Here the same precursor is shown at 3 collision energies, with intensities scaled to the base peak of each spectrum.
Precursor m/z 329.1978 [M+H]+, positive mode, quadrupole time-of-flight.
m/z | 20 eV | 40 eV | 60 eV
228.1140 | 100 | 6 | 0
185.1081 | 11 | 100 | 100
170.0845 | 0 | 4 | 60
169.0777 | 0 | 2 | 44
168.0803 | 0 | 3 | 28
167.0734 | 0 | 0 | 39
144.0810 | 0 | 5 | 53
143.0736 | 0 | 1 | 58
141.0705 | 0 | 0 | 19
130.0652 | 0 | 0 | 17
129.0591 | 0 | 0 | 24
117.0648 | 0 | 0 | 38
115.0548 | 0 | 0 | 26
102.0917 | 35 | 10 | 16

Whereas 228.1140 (C13H14N3O+) is the most intense fragment under gentle conditions, 185.1081 (C12H13N2+) prevails under harsh ones.
Q: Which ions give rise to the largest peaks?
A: 228.1140 C13H14N3O+; 185.1081 C12H13N2+; 170.0845 C11H10N2+; 169.0777 C11H9N2+; 168.0803 C12H10N+; 167.0734 C12H9N+; 117.0648 C4H9N2O2+; 102.0917 C5H12NO+
Q: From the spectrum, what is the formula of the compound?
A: C18H24N4O2
Q: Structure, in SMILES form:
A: Cc1cc(C)n(-c2ccccc2CNC(=O)N2CCCC2CO)n1
